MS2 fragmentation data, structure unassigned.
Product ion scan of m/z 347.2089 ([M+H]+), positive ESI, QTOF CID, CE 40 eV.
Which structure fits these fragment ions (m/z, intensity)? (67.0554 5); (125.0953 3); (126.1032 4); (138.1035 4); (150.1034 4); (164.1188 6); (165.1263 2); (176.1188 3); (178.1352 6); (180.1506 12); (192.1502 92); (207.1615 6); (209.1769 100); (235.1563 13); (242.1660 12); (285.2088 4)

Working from [M+H]+: M = 347.2089 - 1.0073 = 346.2016 Da.
10 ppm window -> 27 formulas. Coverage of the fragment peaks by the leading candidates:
C15H27FN4O4 0.0 ppm, 100%
C16H31N2O4P -1.5 ppm, 100%
C17H31ClN2O3 -2.0 ppm, 100%
C18H26N4O3 +3.3 ppm, 100%
C16H23FN8 -3.9 ppm, 100%
Fragment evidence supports C18H26N4O3 and C16H23FN8 equally; accepted formula C18H26N4O3 at +3.3 ppm with RDBE 8.
The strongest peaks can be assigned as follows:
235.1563 C12H19N4O+, loss of C6H8O2
209.1769 C11H21N4+, loss of C7H6O3
207.1615 C11H19N4+, loss of C7H8O3
192.1502 C11H18N3+, loss of C7H9NO3
180.1506 C10H18N3+, loss of C8H9NO3
Formula C18H26N4O3 - structure C1CC(Cc2n[nH]c(C(C)C)n2)CCN1C(=O)C1(C(=O)O)CC=CC1.
